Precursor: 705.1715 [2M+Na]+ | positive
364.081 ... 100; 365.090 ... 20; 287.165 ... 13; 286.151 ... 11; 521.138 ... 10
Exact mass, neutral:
341.0909
Deduce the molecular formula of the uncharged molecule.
C13H18F3NO4S
Which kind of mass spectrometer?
Bruker timsTOF Pro 2
Which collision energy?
20/40/60 eV combined
Collision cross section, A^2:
243.5
